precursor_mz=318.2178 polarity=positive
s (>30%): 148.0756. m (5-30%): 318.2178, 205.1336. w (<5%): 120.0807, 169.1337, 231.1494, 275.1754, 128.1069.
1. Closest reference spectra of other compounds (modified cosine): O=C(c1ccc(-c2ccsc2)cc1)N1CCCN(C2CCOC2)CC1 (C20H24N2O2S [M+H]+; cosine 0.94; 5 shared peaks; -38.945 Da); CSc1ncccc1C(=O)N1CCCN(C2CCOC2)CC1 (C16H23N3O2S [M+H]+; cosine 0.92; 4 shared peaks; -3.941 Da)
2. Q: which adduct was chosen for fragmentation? [M+H]+
3. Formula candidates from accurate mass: C18H27N3O2 (+0.6 ppm), C15H28FN3O3 (-3.0 ppm), C13H28ClN7 (+3.3 ppm), C16H32NO3P (-4.6 ppm); 7 CHNOPSFCl formulas within 5 ppm
4. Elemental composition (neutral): C18H27N3O2
5. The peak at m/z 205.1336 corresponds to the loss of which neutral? C6H11NO
6. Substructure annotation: amide; tertiary amine; aniline nitrogen; benzene ring
7. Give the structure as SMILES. CN(C)c1cccc(C(=O)N2CCCN(C3CCOC3)CC2)c1
8. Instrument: Orbitrap ID-X
9. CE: 30% (normalized)
